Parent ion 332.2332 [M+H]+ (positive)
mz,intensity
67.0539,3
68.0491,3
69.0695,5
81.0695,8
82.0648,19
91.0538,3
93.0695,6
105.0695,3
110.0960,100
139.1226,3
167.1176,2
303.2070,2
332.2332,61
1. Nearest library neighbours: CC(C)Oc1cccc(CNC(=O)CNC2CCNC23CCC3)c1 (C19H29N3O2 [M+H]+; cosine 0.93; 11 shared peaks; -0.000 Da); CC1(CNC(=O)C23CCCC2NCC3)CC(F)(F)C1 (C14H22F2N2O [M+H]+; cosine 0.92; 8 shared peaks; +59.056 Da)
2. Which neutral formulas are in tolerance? C19H29N3O2 (-0.2 ppm), C9H27F2N9O2 (+1.0 ppm), C14H30ClN7 (+2.4 ppm), C16H30FN3O3 (-3.6 ppm), C12H26FN9O (+4.5 ppm); 7 CHNOPSFCl formulas within 5 ppm
3. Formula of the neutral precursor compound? C19H29N3O2
4. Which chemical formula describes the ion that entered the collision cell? C19H30N3O2+
5. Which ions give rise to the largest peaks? 139.1226 C8H15N2+; 110.0960 C7H12N+; 105.0695 C8H9+; 93.0695 C7H9+; 82.0648 C5H8N+; 81.0695 C6H9+; 69.0695 C5H9+; 67.0539 C5H7+
6. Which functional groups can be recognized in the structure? amide, secondary amine, benzene ring, pyrrolidine
7. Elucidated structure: CCOCc1ccc(CNC(=O)CNC2CCNC23CCC3)cc1
8. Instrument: Orbitrap ID-X
9. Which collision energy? NCE 15/20/30/60 merged
